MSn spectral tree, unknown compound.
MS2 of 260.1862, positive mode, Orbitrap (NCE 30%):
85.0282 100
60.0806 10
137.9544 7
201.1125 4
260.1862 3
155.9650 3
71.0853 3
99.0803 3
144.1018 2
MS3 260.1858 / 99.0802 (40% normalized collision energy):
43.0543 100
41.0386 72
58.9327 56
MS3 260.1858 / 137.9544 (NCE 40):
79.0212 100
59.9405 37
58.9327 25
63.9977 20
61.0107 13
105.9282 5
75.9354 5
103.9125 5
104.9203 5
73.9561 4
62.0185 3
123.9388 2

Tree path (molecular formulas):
C13H26NO4+, minus C7H15NO3 gives C6H11O+
Anyone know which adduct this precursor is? [M]+
What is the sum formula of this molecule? C13H26NO4+
Chemical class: Lipids and lipid-like molecules > Fatty Acyls > Fatty acid esters
Predicted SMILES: C[N+](C)(C)CC(CC(=O)O)OC(=O)CCCCC
Name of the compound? (R)-3-CARBOXY-2-(HEXANOYLOXY)-N,N,N-TRIMETHYLPROPAN-1-AMINIUM
What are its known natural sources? Homo sapiens
